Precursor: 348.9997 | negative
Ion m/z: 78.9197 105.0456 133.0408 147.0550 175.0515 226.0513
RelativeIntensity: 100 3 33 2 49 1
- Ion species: [M-H]-
- Give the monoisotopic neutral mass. 350.0066
- Which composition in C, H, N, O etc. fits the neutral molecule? C15H12BrFN2O2
- Note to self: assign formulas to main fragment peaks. 175.0515 C9H7N2O2-; 133.0408 C7H5N2O-; 78.9197 Br-
- Structural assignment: CC(=O)Nc1ccc(NC(=O)c2ccc(F)cc2Br)cc1
- Which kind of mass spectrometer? Bruker timsTOF Pro 2
- Which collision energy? 40 eV
- CCS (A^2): 173.3
